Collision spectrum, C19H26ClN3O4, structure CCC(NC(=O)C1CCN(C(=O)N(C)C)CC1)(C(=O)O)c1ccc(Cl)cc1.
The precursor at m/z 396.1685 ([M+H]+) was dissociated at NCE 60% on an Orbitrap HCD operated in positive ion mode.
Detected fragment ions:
mass/charge  relative abundance %
56.049  10
67.054  16
72.044  41
84.080  26
110.060  8
112.075  16
113.015  3
115.054  3
116.062  3
125.015  4
128.070  6
141.010  13
151.031  5
168.058  100
